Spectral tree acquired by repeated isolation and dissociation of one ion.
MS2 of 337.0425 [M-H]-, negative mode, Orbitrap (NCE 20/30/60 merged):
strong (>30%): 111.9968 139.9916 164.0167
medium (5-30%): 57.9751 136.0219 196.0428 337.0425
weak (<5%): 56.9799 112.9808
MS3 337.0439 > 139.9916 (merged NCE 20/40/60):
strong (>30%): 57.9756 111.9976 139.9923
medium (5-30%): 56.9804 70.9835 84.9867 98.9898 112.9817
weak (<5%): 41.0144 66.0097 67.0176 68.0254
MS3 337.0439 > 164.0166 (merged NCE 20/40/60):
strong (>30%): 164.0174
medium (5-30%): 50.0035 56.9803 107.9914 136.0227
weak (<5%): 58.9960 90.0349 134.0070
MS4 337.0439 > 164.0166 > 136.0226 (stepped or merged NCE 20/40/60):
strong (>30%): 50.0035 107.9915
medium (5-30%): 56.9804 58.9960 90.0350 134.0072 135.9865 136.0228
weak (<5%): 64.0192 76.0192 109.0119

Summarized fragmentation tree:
C13H13N4O3S2- -(C9H11NO2S)-> C4H2N3OS-
C13H13N4O3S2- -(C5H7N3O2S)-> C8H6NOS- -(CO)-> C7H6NS-
Give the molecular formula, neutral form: C13H14N4O3S2
Which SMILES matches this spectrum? COC(=O)c1c(NC(=O)CSc2ncn[nH]2)sc2c1CCC2
